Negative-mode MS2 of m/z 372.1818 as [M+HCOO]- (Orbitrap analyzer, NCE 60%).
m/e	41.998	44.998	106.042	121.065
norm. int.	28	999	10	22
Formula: C20H25NO3
Groups: amide, alcohol, methoxy, benzene ring
Smiles: COc1cccc(CC(=O)NCC(C)(O)CCc2ccccc2)c1
